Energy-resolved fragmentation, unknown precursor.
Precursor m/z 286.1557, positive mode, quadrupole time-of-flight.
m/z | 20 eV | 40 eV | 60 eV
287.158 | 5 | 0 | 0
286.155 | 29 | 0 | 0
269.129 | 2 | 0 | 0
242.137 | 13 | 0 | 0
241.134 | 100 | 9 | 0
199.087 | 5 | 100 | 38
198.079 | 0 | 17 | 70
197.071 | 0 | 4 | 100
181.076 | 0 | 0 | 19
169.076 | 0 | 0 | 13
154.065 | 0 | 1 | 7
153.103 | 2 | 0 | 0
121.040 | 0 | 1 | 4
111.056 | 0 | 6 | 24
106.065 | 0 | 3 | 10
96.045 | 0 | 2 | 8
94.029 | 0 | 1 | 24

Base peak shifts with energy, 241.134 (C15H17N2O+) first, then 197.071 (C12H9N2O+) at the top of the ramp.
adduct: [M+H]+
formula: C16H19N3O2
smiles: CCCOc1cncc(NC(=O)C(N)c2ccccc2)c1
name: 2-amino-2-phenyl-N-(5-propoxypyridin-3-yl)acetamide
